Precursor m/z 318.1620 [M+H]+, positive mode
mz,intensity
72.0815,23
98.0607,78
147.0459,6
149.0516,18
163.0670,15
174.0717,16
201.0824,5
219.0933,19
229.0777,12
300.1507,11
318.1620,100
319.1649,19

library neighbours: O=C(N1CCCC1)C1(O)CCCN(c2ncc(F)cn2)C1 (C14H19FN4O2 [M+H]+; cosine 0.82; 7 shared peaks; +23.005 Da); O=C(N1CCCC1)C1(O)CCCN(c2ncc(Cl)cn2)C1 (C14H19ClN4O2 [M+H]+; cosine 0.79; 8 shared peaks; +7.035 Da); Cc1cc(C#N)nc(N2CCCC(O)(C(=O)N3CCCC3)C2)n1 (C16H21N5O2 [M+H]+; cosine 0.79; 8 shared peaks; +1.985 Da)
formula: C17H20FN3O2
fragments: 219.0933 C12H12FN2O+; 98.0607 C5H8NO+; 72.0815 C4H10N+
smiles: N#Cc1cc(F)ccc1N1CCCC(O)(C(=O)N2CCCC2)C1
instrument: Bruker timsTOF Pro 2
collision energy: stepped 20/40/60 eV
ccs: 172.4
